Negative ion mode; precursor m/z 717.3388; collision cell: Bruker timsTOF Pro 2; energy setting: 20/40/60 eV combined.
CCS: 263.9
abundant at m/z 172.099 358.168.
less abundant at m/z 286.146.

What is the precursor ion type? [2M-H]-
Q: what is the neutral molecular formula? C20H25NO5
Fragment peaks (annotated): 358.168 C20H24NO5-; 286.146 C17H20NO3-; 172.099 C8H14NO3-
Structure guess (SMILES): Cc1cc2occ(CC(=O)N(CCC(=O)O)C3CCOCC3)c2cc1C
